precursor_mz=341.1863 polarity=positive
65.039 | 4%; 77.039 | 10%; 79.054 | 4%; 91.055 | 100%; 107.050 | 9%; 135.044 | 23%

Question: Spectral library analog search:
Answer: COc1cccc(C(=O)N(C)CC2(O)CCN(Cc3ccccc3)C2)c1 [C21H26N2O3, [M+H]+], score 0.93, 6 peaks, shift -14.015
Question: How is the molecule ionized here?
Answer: [M+H]+
Question: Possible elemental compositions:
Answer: C12H26ClFN6O2 (+0.1 ppm), C20H24N2O3 (+1.0 ppm), C13H24N8OS (-1.0 ppm), C17H34Cl2S (+9.4 ppm); 42 CHNOPSFCl formulas within 10 ppm
Question: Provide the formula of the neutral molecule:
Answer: C20H24N2O3
Question: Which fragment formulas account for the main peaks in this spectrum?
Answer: 135.044 C8H7O2+, 107.050 C7H7O+, 91.055 C7H7+, 79.054 C6H7+, 77.039 C6H5+
Question: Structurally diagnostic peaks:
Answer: 91.055 = benzyl/tropylium; 77.039 = phenyl
Question: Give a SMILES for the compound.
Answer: Cc1ccc(C(=O)NCC2CC(O)CN2Cc2ccccc2)c(O)c1
Question: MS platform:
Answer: Bruker timsTOF Pro 2
Question: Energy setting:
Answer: 60 eV
Question: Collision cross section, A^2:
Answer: 181.9
